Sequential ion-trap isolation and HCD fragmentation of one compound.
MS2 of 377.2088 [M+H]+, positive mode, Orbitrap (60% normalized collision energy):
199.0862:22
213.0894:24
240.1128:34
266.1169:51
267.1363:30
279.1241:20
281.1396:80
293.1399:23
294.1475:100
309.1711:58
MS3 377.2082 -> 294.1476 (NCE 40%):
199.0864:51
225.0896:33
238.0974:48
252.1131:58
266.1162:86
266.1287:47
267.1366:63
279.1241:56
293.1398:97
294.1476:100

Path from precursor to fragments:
C21H25N6O+ -(C4H7N2)-> C17H18N4O+
formula: C21H24N6O
smiles: COc1ccccc1-c1c(C)nn2c(NCCCn3ccnc3)cc(C)nc12
